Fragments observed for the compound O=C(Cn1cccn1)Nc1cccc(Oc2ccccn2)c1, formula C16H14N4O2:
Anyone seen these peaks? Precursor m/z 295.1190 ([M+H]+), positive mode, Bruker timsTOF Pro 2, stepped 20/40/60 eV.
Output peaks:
Big peaks [>30%] at m/z 81.0453 [C4H5N2+] 199.0873 [C12H11N2O+] 295.1197 [C16H15N4O2+].
Mid-size peaks [5-30%] at m/z 187.0872 [C11H11N2O+] 227.0822 [C13H11N2O2+] 277.1091 [C16H13N4O+].
Small peaks [<5%] at m/z 78.0343 [C5H4N+] 154.0657 [C11H8N+] 171.0921 [C11H11N2+] 182.0682.
